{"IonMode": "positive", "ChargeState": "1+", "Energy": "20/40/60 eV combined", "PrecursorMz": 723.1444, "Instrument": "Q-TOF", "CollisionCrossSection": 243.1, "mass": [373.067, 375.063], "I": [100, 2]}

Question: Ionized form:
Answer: [2M+Na]+
Question: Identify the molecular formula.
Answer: C13H19FN2O4S2
